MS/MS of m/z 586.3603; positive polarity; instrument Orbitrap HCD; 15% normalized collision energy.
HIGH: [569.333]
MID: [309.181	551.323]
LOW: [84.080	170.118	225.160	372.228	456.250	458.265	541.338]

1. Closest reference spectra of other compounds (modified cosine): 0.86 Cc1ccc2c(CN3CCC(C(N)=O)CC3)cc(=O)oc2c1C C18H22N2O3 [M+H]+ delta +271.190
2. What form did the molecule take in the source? [M+NH4]+
3. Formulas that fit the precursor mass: C31H44N4O6 (+0.7 ppm), C29H52ClF2O4P (+0.9 ppm), C39H46ClF (-1.3 ppm), C25H45F4N6O2P (-2.3 ppm), C25H53N4O4PS2 (+3.3 ppm); 121 CHNOPSFCl formulas within 5 ppm
4. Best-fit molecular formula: C31H44N4O6
5. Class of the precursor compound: Carboxylic acids and derivatives / Amino acids, peptides, and analogues
6. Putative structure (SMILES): O=C(CCCCCC1NC(=O)C2CCCCN2C(=O)C(CC(C)C)NC(=O)C(Cc2ccccc2)NC1=O)C1CO1
